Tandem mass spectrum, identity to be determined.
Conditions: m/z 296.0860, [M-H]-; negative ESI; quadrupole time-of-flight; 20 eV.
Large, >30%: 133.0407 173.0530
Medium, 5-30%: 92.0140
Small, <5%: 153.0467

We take [M-H]-, so the intact neutral weighs 296.0860 + 1.0073 = 297.0933 Da.
Taking C13H13F2N3O3 from the 35 candidates at 10 ppm (+2.6 ppm error, RDBE 8).
Fragment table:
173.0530 C7H7F2N2O-, loss of C6H5NO2
133.0407 C7H5N2O-, loss of C6H7F2NO2
92.0140 C5H2NO-, loss of C8H10F2N2O2
Candidate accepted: FC(F)COc1cccc(NC(=O)NCc2ccco2)n1, C13H13F2N3O3.
